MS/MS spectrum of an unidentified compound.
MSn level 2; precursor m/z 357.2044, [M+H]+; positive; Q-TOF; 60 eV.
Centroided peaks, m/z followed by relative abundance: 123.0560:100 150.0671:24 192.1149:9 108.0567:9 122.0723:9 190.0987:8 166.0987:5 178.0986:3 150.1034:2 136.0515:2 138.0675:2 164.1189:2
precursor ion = C18H25N6O2+
formula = C18H24N6O2
groups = amide, aniline nitrogen, morpholine, pyrrolidine, pyrazole, pyrimidine
smiles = Cn1nc(C)cc1C(=O)N1CCOC(c2ccnc(N3CCCC3)n2)C1
name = 4-(1,3-dimethyl-1H-pyrazole-5-carbonyl)-2-[2-(pyrrolidin-1-yl)pyrimidin-4-yl]morpholine
